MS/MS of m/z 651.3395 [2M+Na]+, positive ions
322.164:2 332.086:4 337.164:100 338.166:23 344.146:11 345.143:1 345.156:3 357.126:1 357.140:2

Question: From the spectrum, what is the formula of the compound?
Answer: C17H22N4O2
Question: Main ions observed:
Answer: 337.164 C17H22N4NaO2+
Question: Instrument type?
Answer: Bruker timsTOF Pro 2
Question: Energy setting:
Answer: 20/40/60 eV combined
Question: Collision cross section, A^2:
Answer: 250.2
